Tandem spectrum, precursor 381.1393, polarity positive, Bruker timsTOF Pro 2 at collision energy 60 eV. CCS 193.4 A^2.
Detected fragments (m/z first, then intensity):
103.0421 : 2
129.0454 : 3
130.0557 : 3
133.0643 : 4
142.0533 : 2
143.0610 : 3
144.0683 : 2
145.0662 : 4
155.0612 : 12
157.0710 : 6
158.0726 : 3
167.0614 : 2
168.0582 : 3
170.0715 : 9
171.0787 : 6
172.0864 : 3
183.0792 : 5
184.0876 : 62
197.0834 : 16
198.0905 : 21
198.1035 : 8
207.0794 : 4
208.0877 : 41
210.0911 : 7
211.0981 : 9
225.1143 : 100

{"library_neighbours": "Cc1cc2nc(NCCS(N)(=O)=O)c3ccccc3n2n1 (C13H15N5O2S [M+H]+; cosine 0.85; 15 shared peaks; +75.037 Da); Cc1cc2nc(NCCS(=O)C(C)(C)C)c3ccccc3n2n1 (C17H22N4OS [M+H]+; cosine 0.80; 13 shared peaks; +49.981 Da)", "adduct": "[M+H]+", "candidate_formulas": "C18H14F2N8 (+2.8 ppm), C20H20N4O2S (+3.5 ppm), C18H22FN2O4P (+5.0 ppm), C13H22F5N2O3P (+8.4 ppm); 132 CHNOPSFCl formulas within 10 ppm", "formula": "C20H20N4O2S", "fragments": "225.1143 C13H13N4+; 208.0877 C13H10N3+; 184.0876 C11H10N3+", "smiles": "Cc1cc2nc(NCCS(=O)(=O)Cc3ccccc3)c3ccccc3n2n1"}
